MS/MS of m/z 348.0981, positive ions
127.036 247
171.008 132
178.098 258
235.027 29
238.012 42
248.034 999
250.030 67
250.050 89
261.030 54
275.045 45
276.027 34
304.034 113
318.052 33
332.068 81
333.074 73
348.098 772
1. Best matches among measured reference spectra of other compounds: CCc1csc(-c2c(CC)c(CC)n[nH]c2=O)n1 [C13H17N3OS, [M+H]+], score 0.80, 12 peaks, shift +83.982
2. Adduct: [M+H]+
3. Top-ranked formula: C17H15F2N3OS
4. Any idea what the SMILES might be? CCc1n[nH]c(=O)c(-c2nc(-c3cc(F)ccc3F)cs2)c1CC
5. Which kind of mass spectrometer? Bruker timsTOF Pro 2
6. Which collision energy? 40 eV
7. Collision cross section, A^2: 174.6
